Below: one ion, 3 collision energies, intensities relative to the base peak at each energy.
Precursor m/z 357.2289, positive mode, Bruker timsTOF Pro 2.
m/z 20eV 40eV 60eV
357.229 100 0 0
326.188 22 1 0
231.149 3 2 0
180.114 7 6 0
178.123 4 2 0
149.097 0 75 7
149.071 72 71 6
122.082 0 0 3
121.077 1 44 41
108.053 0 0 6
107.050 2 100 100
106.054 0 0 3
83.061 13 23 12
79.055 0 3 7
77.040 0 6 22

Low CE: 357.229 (C20H29N4O2+) most intense. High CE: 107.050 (C7H7O+) most intense.
1. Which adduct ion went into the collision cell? [M+H]+
2. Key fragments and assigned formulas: 326.188 C19H24N3O2+; 149.097 C10H13O+; 149.071 C8H9N2O+; 121.077 C7H9N2+; 107.050 C7H7O+; 83.061 C4H7N2+; 77.040 C6H5+
3. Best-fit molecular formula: C20H28N4O2
4. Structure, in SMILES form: O(c1cccc(CNCC2CC(=O)N(C)C2c2nccn2C)c1)C(C)C
